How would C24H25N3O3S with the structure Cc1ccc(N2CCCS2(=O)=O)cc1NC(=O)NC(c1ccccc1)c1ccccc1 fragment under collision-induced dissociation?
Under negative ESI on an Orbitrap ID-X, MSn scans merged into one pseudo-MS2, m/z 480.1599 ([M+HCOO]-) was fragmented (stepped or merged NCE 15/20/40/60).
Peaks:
No.;mz;I;label
1;63.9622;1000;O2S-
2;102.0349;520;C7H4N-
3;225.0697;462;C10H13N2O2S-
4;161.1082;390;C10H13N2-
5;434.1535;385;C24H24N3O3S-
6;133.0770;333;C8H9N2-
7;64.9701;264;HO2S-
8;208.0760;247;
9;44.9976;49;
10;197.0388;30;C8H9N2O2S-
